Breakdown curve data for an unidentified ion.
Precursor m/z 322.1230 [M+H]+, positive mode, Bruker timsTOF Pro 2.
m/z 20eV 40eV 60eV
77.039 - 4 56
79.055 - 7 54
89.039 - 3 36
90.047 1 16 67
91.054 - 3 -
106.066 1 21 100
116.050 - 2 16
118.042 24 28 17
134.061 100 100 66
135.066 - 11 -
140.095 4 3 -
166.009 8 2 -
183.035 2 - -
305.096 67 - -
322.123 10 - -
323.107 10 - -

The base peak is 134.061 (C8H8NO+) when the collision energy is low and 106.066 (C7H8N+) when it is high.
FRAGMENTS: 305.096 C15H17N2O3S+; 134.061 C8H8NO+; 116.050 C8H6N+; 106.066 C7H8N+; 90.047 C7H6+; 89.039 C7H5+; 79.055 C6H7+; 77.039 C6H5+
FORMULA: C15H19N3O3S
SMILES: CC(C)(C)c1noc(CS(=O)Cc2cccc(C(N)=O)c2)n1
